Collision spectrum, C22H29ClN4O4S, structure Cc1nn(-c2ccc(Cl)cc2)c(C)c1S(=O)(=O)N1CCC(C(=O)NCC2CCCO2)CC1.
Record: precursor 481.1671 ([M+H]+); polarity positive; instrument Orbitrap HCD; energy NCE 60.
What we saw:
data <- data.frame(mz = c(57.070, 67.054, 82.065, 85.065, 102.091, 140.026, 152.026, 152.107, 170.084, 195.149, 205.053, 269.015),
  intensity = c(7, 15, 14, 29, 8, 14, 100, 15, 5, 7, 25, 68),
  annotation = c("C4H9+", "C5H7+", "C5H8N+", "C5H9O+", "C5H12NO+", NA, NA, "C9H14NO+", NA, "C11H19N2O+", "C11H10ClN2+", "C11H10ClN2O2S+"))
